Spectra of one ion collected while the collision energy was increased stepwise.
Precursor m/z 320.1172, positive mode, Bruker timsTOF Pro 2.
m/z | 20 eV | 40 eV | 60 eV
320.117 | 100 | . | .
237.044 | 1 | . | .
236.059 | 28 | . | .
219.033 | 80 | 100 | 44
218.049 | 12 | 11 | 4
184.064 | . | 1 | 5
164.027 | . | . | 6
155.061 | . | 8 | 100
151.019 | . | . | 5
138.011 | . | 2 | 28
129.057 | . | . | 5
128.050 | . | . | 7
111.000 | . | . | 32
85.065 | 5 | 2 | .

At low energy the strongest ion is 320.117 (C16H19ClN3O2+), but at high energy 155.061 (C10H7N2+) outgrows it.
- PRECURSOR_TYPE: [M+H]+
- MS2 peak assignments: 236.059 C11H11ClN3O+; 219.033 C11H8ClN2O+; 218.049 C11H9ClN3+; 155.061 C10H7N2+; 111.000 C6H4Cl+
- Based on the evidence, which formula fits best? C16H18ClN3O2
- Assigned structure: c1(Cl)ccccc1-n1cc(C)c(C(=O)NC2(C)CCOC2)n1
